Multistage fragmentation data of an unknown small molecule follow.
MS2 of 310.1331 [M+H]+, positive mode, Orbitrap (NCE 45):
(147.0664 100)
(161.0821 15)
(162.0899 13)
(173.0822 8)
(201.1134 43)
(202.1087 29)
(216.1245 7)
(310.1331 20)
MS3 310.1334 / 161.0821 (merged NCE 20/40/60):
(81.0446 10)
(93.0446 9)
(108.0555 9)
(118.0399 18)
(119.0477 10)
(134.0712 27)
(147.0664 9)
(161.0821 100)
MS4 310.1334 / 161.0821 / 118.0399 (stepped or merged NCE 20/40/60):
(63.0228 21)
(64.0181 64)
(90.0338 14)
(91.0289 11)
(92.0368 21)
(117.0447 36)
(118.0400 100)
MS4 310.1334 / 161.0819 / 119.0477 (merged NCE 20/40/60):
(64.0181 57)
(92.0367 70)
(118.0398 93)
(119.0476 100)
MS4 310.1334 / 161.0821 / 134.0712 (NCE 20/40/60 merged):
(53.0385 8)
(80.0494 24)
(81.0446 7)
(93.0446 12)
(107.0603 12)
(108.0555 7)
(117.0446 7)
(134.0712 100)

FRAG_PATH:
C13H20N5O2S+, minus C5H11NO2S gives C8H9N4+, minus C2H5N gives C6H4N3+
C13H20N5O2S+, minus C5H11NO2S gives C8H9N4+, minus C2H4N gives C6H5N3+
C13H20N5O2S+, minus C5H11NO2S gives C8H9N4+, minus CHN gives C7H8N3+
Formula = C13H19N5O2S
Smiles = c1c[nH]c2ncnc(N3CCC(N(C)S(C)(=O)=O)CC3)c12
